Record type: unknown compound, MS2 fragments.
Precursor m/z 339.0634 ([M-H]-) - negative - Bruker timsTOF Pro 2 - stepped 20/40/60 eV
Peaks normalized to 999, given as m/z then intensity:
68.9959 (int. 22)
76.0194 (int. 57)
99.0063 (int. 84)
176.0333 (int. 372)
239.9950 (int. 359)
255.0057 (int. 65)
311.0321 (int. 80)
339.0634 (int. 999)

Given [M-H]-, one obtains M = 339.0634 + 1.0073 = 340.0707 Da.
Of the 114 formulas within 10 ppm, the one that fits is C12H15F3N2O4S (+0.6 ppm, RDBE 5).
Assigned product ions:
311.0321 C10H10F3N2O4S-, loss of ethylene (C2H4)
255.0057 C7H6F3N2O3S-, loss of C5H8O
239.9950 C7H5F3NO3S-, loss of C5H9NO
176.0333 C7H5F3NO-, loss of C5H9NO3S
99.0063 C2H2F3O-, loss of C10H12N2O3S
76.0194 C5H2N-, loss of C7H12F3NO4S
Substructure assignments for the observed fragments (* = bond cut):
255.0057 *NS(=O)(=O)c1ccc(OCC(F)(F)F)nc1
239.9950 *S(=O)(=O)c1ccc(OCC(F)(F)F)nc1
176.0333 *c1ccc(OCC(F)(F)F)nc1
99.0063 *OCC(F)(F)F
Confirmed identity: N-[1-(hydroxymethyl)cyclobutyl]-6-(2,2,2-trifluoroethoxy)pyridine-3-sulfonamide, C12H15F3N2O4S, O=S(=O)(NC1(CO)CCC1)c1ccc(OCC(F)(F)F)nc1
